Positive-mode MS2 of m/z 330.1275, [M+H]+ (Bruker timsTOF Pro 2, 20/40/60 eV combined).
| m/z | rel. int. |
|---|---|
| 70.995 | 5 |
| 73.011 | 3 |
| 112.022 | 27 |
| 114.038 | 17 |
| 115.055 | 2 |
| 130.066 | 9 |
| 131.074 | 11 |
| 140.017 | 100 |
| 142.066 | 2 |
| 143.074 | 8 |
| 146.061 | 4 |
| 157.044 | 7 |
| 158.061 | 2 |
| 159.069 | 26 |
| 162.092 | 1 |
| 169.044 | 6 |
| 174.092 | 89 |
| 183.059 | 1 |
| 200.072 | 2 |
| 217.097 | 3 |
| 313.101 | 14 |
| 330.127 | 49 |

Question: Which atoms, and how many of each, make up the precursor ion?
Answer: C17H20N3O2S+
Question: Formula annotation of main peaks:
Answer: 313.101 C17H17N2O2S+; 174.092 C11H12NO+; 159.069 C10H9NO+; 140.017 C6H6NOS+; 131.074 C9H9N+; 130.066 C9H8N+; 114.038 C5H8NS+; 112.022 C5H6NS+
Question: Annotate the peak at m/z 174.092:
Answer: C11H12NO+
Question: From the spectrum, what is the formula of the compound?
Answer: C17H19N3O2S
Question: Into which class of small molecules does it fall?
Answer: Organoheterocyclic compounds / Indoles and derivatives
Question: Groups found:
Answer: amide, methoxy, benzene ring, indole, thiazole
Question: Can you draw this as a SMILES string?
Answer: COc1ccc2[nH]cc(CCNC(=O)c3sc(C)nc3C)c2c1
